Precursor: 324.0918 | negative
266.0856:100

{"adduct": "[M-H]-", "neutral_mass": "325.0984", "candidate_formulas": "C13H13F2N5O3 (+1.3 ppm), C9H18F3NO8 (+1.9 ppm), C16H15N5OS (-2.0 ppm), C15H19NO5S (+2.1 ppm), C8H17ClFN9S (-2.9 ppm); 27 CHNOPSFCl formulas within 5 ppm", "formula": "C15H19NO5S", "smiles": "Cc1cc(C(=O)N2CC[S+]([O-])CC2)cc(C)c1OCC(=O)O", "instrument": "Orbitrap ID-X", "collision_energy": "NCE 20"}
